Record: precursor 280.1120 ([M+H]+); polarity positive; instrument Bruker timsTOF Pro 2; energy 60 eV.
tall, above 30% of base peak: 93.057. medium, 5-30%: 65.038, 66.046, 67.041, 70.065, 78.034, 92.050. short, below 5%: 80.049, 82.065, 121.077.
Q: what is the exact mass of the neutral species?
279.1041
Elemental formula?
C13H17N3O2S
Exercise: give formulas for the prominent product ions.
93.057 C6H7N+; 92.050 C6H6N+; 78.034 C5H4N+; 70.065 C4H8N+; 66.046 C5H6+
Give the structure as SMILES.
Cc1ccc(S(=O)(=O)N(C)C2CCCC2C#N)cn1
What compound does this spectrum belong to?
N-(2-cyanocyclopentyl)-N,6-dimethylpyridine-3-sulfonamide
